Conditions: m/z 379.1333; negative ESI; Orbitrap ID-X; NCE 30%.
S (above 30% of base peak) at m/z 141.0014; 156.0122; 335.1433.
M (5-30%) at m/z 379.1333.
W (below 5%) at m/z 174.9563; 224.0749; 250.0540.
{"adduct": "[M-H]-", "precursor_ion": "C18H23N2O5S-", "fragments": "335.1433 C17H23N2O3S-, 156.0122 C6H6NO2S-, 141.0014 C6H5O2S-", "neutral_losses": "CO2 (carbon dioxide) to 335.1433", "formula": "C18H24N2O5S", "smiles": "C=CCC(C)NC(=O)C1CCN(S(=O)(=O)c2ccc(C(=O)O)cc2)CC1"}
